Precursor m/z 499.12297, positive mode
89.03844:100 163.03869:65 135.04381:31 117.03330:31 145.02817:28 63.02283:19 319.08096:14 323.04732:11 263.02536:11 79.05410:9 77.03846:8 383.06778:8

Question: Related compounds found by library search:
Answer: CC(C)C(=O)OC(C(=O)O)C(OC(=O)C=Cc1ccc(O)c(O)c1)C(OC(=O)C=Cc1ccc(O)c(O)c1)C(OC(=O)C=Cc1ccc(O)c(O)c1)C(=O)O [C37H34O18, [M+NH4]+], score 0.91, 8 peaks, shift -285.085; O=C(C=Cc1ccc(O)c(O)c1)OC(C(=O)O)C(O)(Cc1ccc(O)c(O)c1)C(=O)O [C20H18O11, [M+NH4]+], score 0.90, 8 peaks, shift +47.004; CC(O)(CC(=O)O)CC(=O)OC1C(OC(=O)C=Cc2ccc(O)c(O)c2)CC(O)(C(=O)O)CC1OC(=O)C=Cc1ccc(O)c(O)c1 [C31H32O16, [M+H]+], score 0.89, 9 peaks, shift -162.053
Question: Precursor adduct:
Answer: [M+H-H2O]+
Question: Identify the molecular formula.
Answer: C25H24O12
Question: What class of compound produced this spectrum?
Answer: Organic oxygen compounds / Organooxygen compounds
Question: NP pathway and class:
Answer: Shikimates and Phenylpropanoids > Phenylpropanoids (C6-C3)
Question: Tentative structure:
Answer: C(=O)(C=Cc1ccc(O)c(O)c1)OC1C(O)CC(OC(=O)C=Cc2ccc(O)c(O)c2)(C(=O)O)CC1O
Question: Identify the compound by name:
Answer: 1,4-Dicaffeoylquinic acid
Question: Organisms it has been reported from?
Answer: Echinacea angustifolia, Echinacea purpurea, Echinacea pallida, among others
Question: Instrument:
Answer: Orbitrap ID-X, MSn scans merged into one pseudo-MS2
Question: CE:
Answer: NCE 20/30/40/60 merged
